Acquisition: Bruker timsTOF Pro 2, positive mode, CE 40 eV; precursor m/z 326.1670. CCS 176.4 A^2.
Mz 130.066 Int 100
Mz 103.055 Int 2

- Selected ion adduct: [M+H]+
- Suggest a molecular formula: C19H20FN3O
- PRECURSOR_FORMULA: C19H21FN3O+
- Best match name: 2-{ethyl[(1H-indol-5-yl)methyl]amino}-N-(3-fluorophenyl)acetamide
- Putative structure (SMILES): CCN(CC(=O)Nc1cccc(F)c1)Cc1ccc2[nH]ccc2c1
